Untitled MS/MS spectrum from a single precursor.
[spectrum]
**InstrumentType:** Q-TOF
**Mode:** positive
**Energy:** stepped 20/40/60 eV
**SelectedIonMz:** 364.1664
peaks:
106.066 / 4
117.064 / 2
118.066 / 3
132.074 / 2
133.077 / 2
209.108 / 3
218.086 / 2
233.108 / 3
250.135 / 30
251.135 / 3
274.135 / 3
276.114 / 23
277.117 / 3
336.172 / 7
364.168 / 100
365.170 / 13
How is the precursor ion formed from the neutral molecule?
[M+H]+
Molecular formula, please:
C21H21N3O3
Compound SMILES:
n1(-c2ccccc2)nc(-c2ccc(C)cc2)cc1NC(=O)C1COCCO1
